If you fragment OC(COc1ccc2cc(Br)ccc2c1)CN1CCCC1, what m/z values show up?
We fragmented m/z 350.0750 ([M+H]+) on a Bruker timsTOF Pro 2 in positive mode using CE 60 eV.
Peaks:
+++ (> 30 %):
84.0809 [C5H10N+]
++ (5–30 %):
181.0651 [C13H9O+] / 153.0702 [C12H9+] / 128.0626 [C10H8+] / 126.0466 [C10H6+] / 112.1123 [C7H14N+] / 110.0966 [C7H12N+] / 96.0810 [C6H10N+] / 70.0653 [C4H8N+]
+ (≤ 5 %):
156.0581 [C11H8O+] / 155.0500 [C11H7O+] / 128.1076 [C7H14NO+]
CCS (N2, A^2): 179.9
